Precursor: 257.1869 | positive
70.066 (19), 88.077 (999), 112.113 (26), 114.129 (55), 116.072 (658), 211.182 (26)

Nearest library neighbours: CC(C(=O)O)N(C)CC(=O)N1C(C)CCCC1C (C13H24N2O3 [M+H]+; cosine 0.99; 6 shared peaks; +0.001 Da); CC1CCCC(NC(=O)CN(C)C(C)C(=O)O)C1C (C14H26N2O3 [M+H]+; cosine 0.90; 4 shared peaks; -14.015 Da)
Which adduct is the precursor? [M+H]+
Possible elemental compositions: C13H24N2O3 (+3.6 ppm), C11H21FN6 (-6.0 ppm), C13H24F4 (-7.0 ppm)
Deduce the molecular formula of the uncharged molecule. C13H24N2O3
Fragment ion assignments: 116.072 C5H10NO2+; 114.129 C7H16N+; 88.077 C4H10NO+
In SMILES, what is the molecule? CCC1CCCCN1C(=O)CN(C)C(C)C(=O)O
Instrument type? Bruker timsTOF Pro 2
Collision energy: 40 eV
Collision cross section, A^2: 161.9
